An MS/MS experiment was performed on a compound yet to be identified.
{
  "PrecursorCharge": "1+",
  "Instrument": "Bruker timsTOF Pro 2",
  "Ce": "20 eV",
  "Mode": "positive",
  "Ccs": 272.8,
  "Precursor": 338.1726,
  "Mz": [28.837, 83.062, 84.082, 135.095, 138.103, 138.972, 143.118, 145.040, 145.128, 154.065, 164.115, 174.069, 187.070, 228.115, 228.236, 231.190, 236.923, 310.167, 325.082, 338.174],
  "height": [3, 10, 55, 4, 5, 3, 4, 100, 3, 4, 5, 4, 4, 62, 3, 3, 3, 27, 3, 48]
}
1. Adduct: [M+H]+
2. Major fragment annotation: 228.115 C13H14N3O+, 145.040 C8H5N2O+, 84.082 C5H10N+
3. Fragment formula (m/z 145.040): C8H5N2O+
4. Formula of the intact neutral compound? C17H19N7O
5. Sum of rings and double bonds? 12
6. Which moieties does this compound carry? amide, benzene ring, piperidine, imidazole
7. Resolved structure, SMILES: Cc1nccn1C1CCCN(C(=O)c2ccccc2-n2cnnn2)C1
8. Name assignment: 3-(2-methyl-1H-imidazol-1-yl)-1-[2-(1H-1,2,3,4-tetrazol-1-yl)benzoyl]piperidine
